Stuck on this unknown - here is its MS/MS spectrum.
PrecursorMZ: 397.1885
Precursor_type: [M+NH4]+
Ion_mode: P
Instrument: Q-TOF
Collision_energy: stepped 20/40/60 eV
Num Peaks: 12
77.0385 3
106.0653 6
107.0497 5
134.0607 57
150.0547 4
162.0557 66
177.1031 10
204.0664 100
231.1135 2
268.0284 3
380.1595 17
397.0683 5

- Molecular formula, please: C21H21N3O4
- Please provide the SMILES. O=C(CCN1C(=O)COc2ccccc21)Nc1cccc(N2CCCC2=O)c1
